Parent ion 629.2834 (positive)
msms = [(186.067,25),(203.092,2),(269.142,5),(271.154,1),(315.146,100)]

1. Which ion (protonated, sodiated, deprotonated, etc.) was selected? [2M+H]+
2. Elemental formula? C16H18N4O3
3. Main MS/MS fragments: 315.146 C16H19N4O3+; 269.142 C15H17N4O+; 186.067 C10H8N3O+
4. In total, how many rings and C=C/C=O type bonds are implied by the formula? 10
5. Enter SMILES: Cc1cc(-n2cncn2)ccc1C(=O)NC1(C(=O)O)CCCC1
6. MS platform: Bruker timsTOF Pro 2
7. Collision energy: 20/40/60 eV combined
8. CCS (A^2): 240.7
